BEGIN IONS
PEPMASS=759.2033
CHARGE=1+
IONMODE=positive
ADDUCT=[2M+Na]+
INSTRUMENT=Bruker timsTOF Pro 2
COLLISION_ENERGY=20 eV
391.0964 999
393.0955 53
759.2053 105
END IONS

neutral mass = 368.1074
formula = C16H21ClN4O2S
